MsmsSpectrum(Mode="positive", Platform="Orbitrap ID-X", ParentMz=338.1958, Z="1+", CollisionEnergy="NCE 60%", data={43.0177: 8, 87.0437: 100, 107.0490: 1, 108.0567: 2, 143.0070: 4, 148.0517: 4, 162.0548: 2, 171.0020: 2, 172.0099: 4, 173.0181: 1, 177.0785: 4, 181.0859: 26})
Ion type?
[M+H]+
Possible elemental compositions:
C18H27NO5 (-1.2 ppm), C13H28ClN5O3 (+1.4 ppm), C11H24F5N5O (-4.7 ppm); 11 CHNOPSFCl formulas within 5 ppm
State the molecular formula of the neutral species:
C18H27NO5
Give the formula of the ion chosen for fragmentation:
C18H28NO5+
Top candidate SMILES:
COc1cc(C2NCCC3(OCCO3)C2(C)C)cc(OC)c1OC
Assigned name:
6,6-dimethyl-7-(3,4,5-trimethoxyphenyl)-1,4-dioxa-8-azaspiro[4.5]decane
